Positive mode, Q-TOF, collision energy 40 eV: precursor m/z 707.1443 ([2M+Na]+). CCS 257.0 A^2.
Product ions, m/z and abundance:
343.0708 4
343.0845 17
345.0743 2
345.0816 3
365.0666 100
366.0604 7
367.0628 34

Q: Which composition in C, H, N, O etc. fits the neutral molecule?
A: C18H15ClN2O3
Q: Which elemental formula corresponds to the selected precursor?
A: C36H30Cl2N4NaO6+
